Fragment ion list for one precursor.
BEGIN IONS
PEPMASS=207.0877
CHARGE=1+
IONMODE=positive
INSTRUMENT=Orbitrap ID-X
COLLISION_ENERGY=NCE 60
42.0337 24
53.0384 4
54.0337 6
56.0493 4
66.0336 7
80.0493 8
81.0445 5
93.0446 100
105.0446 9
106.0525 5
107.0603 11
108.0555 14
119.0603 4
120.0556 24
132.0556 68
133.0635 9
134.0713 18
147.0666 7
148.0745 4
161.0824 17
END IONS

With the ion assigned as [M+H]+, the free molecule has mass 207.0877 - 1.0073 = 206.0804.
2 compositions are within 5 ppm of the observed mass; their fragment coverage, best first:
C9H10N4O2 +0.2 ppm, 100%
C9H18OS2 +2.5 ppm, 1%
Note: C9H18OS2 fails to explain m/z 93.0446, but C9H10N4O2 accounts for it as C5H5N2+.
In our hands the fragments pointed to C9H10N4O2: +0.2 ppm, RDBE 7.
Given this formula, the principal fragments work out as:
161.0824 C8H9N4+, loss of formic acid (or H2O + CO) (CH2O2)
148.0745 C7H8N4+, loss of C2H3O2
147.0666 C7H7N4+, loss of acetic acid (C2H4O2)
132.0556 C7H6N3+, loss of C2H5NO2
93.0446 C5H5N2+, loss of C4H6N2O2
81.0445 C4H5N2+, loss of C5H6N2O2
66.0336 C4H4N+, loss of C5H7N3O2
Interpreted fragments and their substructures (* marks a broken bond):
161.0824 *Cn1ccc(-c2cnn(C)c2)n1
148.0745 *n1ccc(-c2cnn(C)c2)n1
147.0666 *n1ccc(-c2cnn(C)c2)n1
81.0445 *c1cnn(C)c1
Assigned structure Cn1cc(-c2ccn(CC(=O)O)n2)cn1; molecular formula C9H10N4O2.
